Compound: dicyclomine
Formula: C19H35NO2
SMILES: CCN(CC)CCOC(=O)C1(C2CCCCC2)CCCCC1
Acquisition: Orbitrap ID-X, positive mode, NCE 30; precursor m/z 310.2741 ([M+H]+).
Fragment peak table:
- S (>30%): 83.085 [C6H11+]	95.086 [C7H11+]	100.112 [C6H14N+]	109.101 [C8H13+]	165.164 [C12H21+]	237.185 [C15H25O2+]	310.274 [C19H36NO2+]
- M (5-30%): 155.107 [C9H15O2+]
